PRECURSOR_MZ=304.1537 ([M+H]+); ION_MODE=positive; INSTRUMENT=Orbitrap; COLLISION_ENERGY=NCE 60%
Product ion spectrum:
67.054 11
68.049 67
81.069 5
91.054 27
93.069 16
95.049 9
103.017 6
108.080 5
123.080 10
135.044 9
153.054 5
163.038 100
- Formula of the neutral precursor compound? C17H21NO4
- Formula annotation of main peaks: 163.038 C9H7O3+, 93.069 C7H9+, 91.054 C7H7+, 68.049 C4H6N+, 67.054 C5H7+
- Anyone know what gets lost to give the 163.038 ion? C8H15NO
- Annotated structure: C1C(OC)CC2CCC1N2C(=O)c1ccc(C(=O)OC)cc1
